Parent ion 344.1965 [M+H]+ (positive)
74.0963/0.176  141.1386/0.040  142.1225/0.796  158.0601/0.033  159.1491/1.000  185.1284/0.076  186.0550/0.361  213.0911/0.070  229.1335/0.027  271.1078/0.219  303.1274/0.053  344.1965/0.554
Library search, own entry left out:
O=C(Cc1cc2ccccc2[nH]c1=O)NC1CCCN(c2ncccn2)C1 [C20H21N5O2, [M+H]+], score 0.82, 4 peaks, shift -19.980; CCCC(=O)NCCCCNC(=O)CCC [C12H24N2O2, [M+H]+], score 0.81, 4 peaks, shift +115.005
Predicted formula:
C19H25N3O3
Composition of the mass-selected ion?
C19H26N3O3+
Which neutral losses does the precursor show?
C4H11N (diethylamine) to 271.1078
In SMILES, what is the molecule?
CCN(CC)C(=O)CCCNC(=O)Cc1cc2ccccc2c(=O)[nH]1
Instrument:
Orbitrap ID-X
Collision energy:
20% (normalized)
